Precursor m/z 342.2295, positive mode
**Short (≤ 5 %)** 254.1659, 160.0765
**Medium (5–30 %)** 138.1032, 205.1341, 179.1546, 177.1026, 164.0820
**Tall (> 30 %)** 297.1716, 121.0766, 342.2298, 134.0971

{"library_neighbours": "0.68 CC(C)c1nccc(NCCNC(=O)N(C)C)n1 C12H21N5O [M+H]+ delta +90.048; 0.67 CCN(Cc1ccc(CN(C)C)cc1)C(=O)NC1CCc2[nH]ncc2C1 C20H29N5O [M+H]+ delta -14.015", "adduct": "[M+H]+", "formula": "C19H27N5O", "fragments": "297.1716 C17H21N4O+; 134.0971 C9H12N+; 121.0766 C7H9N2+", "smiles": "Cc1ccc(C(CNC(=O)NC2CCCc3cn[nH]c32)N(C)C)cc1", "name": "1-[2-(dimethylamino)-2-(4-methylphenyl)ethyl]-3-(4,5,6,7-tetrahydro-1H-indazol-7-yl)urea", "instrument": "Bruker timsTOF Pro 2", "collision_energy": "20 eV", "ccs": "188.2"}
